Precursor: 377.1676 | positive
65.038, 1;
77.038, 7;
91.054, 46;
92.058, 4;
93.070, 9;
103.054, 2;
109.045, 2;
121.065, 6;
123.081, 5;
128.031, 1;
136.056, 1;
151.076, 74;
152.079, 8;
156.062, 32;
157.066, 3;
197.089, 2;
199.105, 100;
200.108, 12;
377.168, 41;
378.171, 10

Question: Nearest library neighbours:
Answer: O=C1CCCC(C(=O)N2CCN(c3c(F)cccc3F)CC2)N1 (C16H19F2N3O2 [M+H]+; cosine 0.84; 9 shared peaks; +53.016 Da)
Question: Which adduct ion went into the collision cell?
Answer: [M+H]+
Question: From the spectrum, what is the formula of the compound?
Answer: C20H22F2N2O3
Question: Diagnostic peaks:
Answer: 91.054 = benzyl/tropylium, 77.038 = phenyl
Question: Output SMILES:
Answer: COc1cccc(OC)c1CC(=O)N1CCN(c2c(F)cccc2F)CC1
Question: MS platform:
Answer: Bruker timsTOF Pro 2
Question: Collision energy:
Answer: 20/40/60 eV combined
Question: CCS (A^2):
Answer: 184.8
